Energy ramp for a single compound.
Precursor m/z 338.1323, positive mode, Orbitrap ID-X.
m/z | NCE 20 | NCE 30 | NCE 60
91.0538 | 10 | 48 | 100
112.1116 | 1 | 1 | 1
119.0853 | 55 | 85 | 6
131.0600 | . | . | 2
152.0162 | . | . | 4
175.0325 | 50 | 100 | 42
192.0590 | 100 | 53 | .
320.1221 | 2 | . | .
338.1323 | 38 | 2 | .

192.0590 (C9H10N3S+) dominates at low energy and 91.0538 (C7H7+) at high energy.
How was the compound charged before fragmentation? [M+H]+. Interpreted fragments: 192.0590 C9H10N3S+; 175.0325 C9H7N2S+; 119.0853 C9H11+; 91.0538 C7H7+. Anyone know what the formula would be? C19H19N3OS. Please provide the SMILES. n1ccnc(-c2cccs2)c1CNC(=O)C(CC)c1ccccc1.
